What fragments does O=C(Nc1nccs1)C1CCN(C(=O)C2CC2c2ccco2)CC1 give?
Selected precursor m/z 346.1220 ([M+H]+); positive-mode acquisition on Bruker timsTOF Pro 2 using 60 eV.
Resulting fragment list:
77.0392/100 (C6H5+) | 79.0548/65 (C6H7+) | 81.0346/4 (C5H5O+) | 84.0815/16 (C5H10N+) | 94.0660/5 (C6H8N+) | 101.0174/37 (C3H5N2S+) | 107.0497/30 (C7H7O+) | 112.0762/16 (C6H10NO+) | 135.0445/6 (C8H7O2+)
